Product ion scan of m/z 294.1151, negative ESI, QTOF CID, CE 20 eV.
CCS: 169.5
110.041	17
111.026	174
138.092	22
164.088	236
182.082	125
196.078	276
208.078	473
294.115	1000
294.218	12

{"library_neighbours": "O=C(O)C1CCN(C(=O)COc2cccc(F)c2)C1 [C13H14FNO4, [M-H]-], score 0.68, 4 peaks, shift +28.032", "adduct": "[M-H]-", "neutral_mass": "295.1220", "candidate_formulas": "C15H18FNO4 (+1.3 ppm), C10H22ClN5OS (-3.3 ppm), C9H19FN5O3P (+4.8 ppm), C18H17NO3 (+5.2 ppm); 27 CHNOPSFCl formulas within 10 ppm", "formula": "C15H18FNO4", "rdbe": "7", "smiles": "CC(C)(Oc1ccc(F)cc1)C(=O)NC1CC(C(=O)O)C1", "name": "(1s,3s)-3-[2-(4-fluorophenoxy)-2-methylpropanamido]cyclobutane-1-carboxylic acid"}
